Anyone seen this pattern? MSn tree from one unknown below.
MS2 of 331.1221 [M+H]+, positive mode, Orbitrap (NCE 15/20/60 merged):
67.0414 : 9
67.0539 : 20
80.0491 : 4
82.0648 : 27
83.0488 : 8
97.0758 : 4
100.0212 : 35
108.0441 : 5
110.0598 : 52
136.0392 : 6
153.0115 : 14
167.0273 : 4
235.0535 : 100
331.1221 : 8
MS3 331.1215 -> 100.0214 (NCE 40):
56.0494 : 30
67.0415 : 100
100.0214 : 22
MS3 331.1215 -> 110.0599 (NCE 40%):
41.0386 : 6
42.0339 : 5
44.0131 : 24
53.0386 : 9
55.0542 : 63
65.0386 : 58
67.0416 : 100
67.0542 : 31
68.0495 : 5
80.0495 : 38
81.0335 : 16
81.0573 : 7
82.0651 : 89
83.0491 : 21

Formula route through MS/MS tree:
C16H19N4O2S+ -(C12H13N3O2)-> C4H6NS+
C16H19N4O2S+ -(C10H11N3OS)-> C6H8NO+
From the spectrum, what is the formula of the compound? C16H18N4O2S. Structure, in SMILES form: Cc1cc(C)n(C(CNC(=O)Nc2cccs2)c2ccco2)n1.
